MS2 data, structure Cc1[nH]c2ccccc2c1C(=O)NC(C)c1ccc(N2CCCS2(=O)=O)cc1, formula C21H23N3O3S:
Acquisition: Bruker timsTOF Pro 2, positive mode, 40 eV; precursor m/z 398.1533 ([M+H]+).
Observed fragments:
30-100%: m/z 224.075 [C11H14NO2S+]
5-30%: m/z 132.081 [C9H10N+]; 158.060 [C10H8NO+]; 226.072
0-5%: m/z 158.097 [C11H12N+]; 160.112 [C11H14N+]
